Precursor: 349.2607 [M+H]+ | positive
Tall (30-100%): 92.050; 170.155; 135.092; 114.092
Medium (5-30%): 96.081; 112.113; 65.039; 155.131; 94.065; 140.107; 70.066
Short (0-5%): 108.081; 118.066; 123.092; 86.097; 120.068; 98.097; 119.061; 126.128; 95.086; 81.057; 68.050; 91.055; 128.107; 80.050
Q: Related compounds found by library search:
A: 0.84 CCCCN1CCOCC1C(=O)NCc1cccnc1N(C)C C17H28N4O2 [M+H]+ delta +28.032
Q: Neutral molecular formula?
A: C19H32N4O2
Q: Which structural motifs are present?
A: amide; tertiary amine; pyridine; morpholine
Q: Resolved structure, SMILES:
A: CC1CN(C(C(=O)NCc2cccnc2N(C)C)C(C)C)CC(C)O1
Q: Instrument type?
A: Bruker timsTOF Pro 2
Q: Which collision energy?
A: 60 eV
Q: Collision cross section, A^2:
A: 188.6
